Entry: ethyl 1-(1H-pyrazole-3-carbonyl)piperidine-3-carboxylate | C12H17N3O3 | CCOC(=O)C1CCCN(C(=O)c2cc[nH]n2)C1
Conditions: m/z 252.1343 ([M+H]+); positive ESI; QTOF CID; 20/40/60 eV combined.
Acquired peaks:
84.0813 8 C5H10N+
95.0245 100 C4H3N2O+
112.0764 16 C6H10NO+
158.1183 5 C8H16NO2+
178.0983 10 C9H12N3O+
206.0931 43 C10H12N3O2+
252.1352 24 C12H18N3O3+
